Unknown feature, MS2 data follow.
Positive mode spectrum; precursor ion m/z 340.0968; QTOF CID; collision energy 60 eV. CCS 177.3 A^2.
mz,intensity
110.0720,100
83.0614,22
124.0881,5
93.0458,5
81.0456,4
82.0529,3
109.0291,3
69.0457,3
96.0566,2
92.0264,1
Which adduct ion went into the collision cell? [M+H]+. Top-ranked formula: C14H17N3O5S. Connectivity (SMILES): n1(C)cc(N(CC)S(=O)(=O)c2ccc(OCC(=O)O)cc2)cn1. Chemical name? 2-{4-[ethyl(1-methyl-1H-pyrazol-4-yl)sulfamoyl]phenoxy}acetic acid.
